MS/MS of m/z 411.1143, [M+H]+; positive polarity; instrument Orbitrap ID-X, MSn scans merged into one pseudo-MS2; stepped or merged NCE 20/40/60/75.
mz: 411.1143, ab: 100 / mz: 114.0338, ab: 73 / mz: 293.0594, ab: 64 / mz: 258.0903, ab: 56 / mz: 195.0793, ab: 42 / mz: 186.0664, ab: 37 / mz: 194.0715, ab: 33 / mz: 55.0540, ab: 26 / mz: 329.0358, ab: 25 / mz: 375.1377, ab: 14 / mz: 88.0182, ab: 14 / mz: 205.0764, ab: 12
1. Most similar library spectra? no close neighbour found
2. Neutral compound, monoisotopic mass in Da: 410.1065
3. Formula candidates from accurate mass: C16H18N4O9 (-0.9 ppm), C22H20Cl2N4 (+1.3 ppm), C13H19FN4O10 (-3.7 ppm), C12H26Cl2FN4O4P (+4.3 ppm), C25H18N2O2S (-4.6 ppm); 111 CHNOPSFCl formulas within 5 ppm
4. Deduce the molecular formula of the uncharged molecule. C22H20Cl2N4
5. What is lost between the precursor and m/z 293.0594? C6H11Cl
6. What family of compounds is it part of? Organoheterocyclic compounds > Quinolines and derivatives > Imidazoquinolines
7. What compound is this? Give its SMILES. Clc1ccc(Nc2nc3ccccc3c3nc(C4CCCCC4)[nH]c23)cc1Cl
